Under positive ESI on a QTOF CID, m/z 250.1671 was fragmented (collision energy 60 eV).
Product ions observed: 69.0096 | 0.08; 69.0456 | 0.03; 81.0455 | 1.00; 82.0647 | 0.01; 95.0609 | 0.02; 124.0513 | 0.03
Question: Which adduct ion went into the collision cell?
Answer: [M+H]+
Question: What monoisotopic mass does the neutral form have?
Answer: 249.1590
Question: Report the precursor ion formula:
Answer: C12H20N5O+
Question: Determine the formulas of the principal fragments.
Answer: 124.0513 C5H6N3O+, 81.0455 C4H5N2+, 69.0456 C3H5N2+, 69.0096 C2HN2O+
Question: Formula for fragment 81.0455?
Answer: C4H5N2+
Question: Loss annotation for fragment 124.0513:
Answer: C7H14N2
Question: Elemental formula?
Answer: C12H19N5O
Question: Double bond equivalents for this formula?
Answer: 6
Question: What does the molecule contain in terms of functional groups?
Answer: pyrazole
Question: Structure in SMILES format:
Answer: CCCn1cc(CNc2nc(C(C)C)no2)cn1
